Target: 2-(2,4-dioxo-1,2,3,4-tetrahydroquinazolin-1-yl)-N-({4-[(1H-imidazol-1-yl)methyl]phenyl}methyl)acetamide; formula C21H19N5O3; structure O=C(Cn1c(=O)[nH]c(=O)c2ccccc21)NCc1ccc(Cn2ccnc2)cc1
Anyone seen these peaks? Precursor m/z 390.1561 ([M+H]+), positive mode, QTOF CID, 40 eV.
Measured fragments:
93.0703:7 120.0815:63 132.0449:82 171.0926:2 175.0512:100 203.0462:28
